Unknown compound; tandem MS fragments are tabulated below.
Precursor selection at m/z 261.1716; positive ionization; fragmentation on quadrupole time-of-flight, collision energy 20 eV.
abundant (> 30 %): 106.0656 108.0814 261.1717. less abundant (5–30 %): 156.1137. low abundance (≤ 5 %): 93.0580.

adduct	[M+H]+
formula	C14H20N4O
smiles	Cc1ncccc1CN1CCC2C(C1)NC(=O)N2C
